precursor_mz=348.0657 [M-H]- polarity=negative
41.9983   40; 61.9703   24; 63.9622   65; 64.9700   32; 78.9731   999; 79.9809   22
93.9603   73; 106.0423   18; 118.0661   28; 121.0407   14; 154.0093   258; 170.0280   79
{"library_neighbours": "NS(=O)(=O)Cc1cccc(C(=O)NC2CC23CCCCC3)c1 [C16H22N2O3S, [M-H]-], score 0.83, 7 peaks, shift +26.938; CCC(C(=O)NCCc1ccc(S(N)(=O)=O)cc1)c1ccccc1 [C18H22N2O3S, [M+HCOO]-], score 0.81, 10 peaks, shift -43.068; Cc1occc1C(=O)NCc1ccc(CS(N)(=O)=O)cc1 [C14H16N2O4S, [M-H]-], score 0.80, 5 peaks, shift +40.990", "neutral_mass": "349.0732", "candidate_formulas": "C15H15N3O5S (-0.8 ppm), C10H18F2NO8P (-2.4 ppm), C23H11NO3 (-2.6 ppm); 51 CHNOPSFCl formulas within 5 ppm", "formula": "C15H15N3O5S", "precursor_ion": "C15H14N3O5S-", "fragments": "170.0280 C7H8NO2S-, 154.0093 C7H6O2S-, 78.9731 HNO2S-", "smiles": "NS(=O)(=O)c1ccc(CCNC(=O)c2ccnc(C(=O)O)c2)cc1", "instrument": "Orbitrap ID-X", "collision_energy": "NCE 60"}
